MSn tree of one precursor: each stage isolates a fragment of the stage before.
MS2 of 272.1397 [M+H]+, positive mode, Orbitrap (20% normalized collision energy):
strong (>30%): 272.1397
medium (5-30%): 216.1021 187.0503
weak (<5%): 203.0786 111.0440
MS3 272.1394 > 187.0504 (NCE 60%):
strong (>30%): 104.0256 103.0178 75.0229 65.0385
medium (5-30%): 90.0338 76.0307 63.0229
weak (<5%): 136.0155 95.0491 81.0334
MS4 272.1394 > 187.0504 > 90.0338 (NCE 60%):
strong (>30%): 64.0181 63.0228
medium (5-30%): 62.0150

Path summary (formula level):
C15H18N3O2+ -(C5H11N)-> C10H7N2O2+ -(C4H3NO2)-> C6H4N+
{"formula": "C15H17N3O2", "smiles": "Cc1noc(-c2ccc(C(=O)N3CCCCC3)cc2)n1"}
